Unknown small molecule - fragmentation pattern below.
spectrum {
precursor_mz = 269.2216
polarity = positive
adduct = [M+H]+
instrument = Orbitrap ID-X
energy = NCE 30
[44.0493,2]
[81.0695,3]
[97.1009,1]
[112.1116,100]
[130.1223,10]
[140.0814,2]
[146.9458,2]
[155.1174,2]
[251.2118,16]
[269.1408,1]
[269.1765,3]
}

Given [M+H]+, one obtains M = 269.2216 - 1.0073 = 268.2143 Da.
2 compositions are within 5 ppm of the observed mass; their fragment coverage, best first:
C15H28N2O2 -2.8 ppm, 97%
C8H25FN8O +2.9 ppm, 8%
Anyone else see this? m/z 251.2118 fits C15H27N2O+ from C15H28N2O2 but nothing from C8H25FN8O.
Assigned: C15H28N2O2; ppm error -2.8; rings + double bonds 3.
What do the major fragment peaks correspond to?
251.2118 C15H27N2O+, loss of water (H2O)
130.1223 C7H16NO+, loss of C8H13NO
112.1116 C7H14N+, loss of C8H15NO2
81.0695 C6H9+, loss of C9H20N2O2
The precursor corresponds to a C15H28N2O2 species with structure C1CCCC(NC(=O)N(C)CC2(O)CCCC2)CC1.
